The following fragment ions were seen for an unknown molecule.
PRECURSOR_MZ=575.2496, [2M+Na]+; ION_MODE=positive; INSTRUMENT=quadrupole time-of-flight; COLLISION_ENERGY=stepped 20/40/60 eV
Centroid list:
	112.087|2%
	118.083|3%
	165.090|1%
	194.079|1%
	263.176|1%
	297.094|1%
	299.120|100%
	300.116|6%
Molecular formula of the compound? C15H20N2OS. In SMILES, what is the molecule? Cc1csc(C(NC(=O)CC2C=CCC2)C2CC2)n1.
